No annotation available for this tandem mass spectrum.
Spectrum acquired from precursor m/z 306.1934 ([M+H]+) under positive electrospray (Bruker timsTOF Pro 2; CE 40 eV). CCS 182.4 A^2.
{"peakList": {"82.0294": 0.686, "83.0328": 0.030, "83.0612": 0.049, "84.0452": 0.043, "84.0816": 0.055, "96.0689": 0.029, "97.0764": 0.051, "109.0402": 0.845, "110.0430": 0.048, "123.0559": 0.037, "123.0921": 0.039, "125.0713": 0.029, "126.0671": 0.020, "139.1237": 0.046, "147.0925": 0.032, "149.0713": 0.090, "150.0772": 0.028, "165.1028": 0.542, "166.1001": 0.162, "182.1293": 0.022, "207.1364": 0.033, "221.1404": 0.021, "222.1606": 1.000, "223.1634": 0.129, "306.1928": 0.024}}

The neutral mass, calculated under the [M+H]+ assumption, is 306.1934 - 1.0073 = 305.1861 Da.
At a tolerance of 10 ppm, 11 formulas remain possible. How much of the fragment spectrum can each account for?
C15H23N5O2 +3.1 ppm, 95%
C10H24ClN9 +5.9 ppm, 47%
C10H21F2N9 -8.8 ppm, 51%
C10H21F2N9 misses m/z 82.0294; C15H23N5O2 gets it as C4H4NO+.
Taking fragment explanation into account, C15H23N5O2 ranks highest (+3.1 ppm; RDBE 7).
Main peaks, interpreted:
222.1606 C12H20N3O+, loss of C3H4N2O
166.1001 C8H12N3O+, loss of C7H12N2O
165.1028 C9H13N2O+, loss of C6H11N3O
149.0713 C8H9N2O+, loss of C7H15N3O
109.0402 C5H5N2O+, loss of C10H19N3O
97.0764 C5H9N2+, loss of C10H15N3O2
82.0294 C4H4NO+, loss of C11H20N4O
These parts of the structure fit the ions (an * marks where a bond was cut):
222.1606 *C(C)(C)NC(=O)c1cn(C)nc1C(C)(C)C
165.1028 *C(=O)c1cn(C)nc1C(C)(C)C
82.0294 *C(=O)NC(*)(C)C
Everything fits Cc1noc(C(C)(C)NC(=O)c2cn(C)nc2C(C)(C)C)n1, a C15H23N5O2 molecule.
